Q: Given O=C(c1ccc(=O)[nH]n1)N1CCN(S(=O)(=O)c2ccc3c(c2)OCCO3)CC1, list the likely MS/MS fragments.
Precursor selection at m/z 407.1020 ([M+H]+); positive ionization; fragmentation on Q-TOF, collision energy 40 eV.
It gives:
m/z 135.045 | 100 (C8H7O2+); 199.007 | 34 (C8H7O4S+); 151.040 | 23; 107.013 | 14 (C6H3O2+); 163.051 | 8 (C8H7N2O2+); 123.019 | 6 (C5H3N2O2+); 207.089 | 6 (C9H11N4O2+); 84.068 | 4 (C4H8N2+); 285.090 | 4 (C12H17N2O4S+); 165.054 | 3; 166.062 | 3 (C7H8N3O2+); 201.003 | 2.
CCS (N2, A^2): 192.0
